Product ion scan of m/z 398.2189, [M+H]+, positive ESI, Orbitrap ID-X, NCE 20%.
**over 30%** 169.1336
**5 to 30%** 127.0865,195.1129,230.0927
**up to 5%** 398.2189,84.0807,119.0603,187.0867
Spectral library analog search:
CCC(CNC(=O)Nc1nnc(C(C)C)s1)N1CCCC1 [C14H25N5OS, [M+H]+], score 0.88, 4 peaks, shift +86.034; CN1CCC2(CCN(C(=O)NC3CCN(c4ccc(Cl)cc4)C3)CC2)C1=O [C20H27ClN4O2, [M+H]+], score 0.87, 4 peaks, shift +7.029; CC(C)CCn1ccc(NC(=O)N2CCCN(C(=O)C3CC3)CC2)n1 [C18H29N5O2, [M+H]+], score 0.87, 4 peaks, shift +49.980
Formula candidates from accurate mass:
C21H27N5O3 (+0.6 ppm), C17H31F3N3O2P (+2.6 ppm), C16H27F4N5O2 (+3.9 ppm), C18H33F2NO4S (+4.5 ppm), C17H35NO7S (-4.5 ppm); 26 CHNOPSFCl formulas within 5 ppm
Anyone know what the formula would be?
C21H27N5O3
Which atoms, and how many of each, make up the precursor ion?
C21H28N5O3+
What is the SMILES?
CC(CNC(=O)N1CCC(NC(=O)C2CC2)CC1)c1nc(-c2ccccc2)no1
Which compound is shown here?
4-cyclopropaneamido-N-[2-(3-phenyl-1,2,4-oxadiazol-5-yl)propyl]piperidine-1-carboxamide
